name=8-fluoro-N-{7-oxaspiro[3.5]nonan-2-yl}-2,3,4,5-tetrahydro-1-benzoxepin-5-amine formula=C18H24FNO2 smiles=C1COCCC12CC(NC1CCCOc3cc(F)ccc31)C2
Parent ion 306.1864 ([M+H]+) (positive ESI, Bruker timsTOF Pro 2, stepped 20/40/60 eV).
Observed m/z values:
<pre>
105.0339:7 [C7H5O+]
109.0444:37
109.0521:7
115.0583:5
125.0381:9
125.0419:18 [C7H6FO+]
137.0749:10
145.0468:5 [C10H6F+]
165.0714:100
</pre>
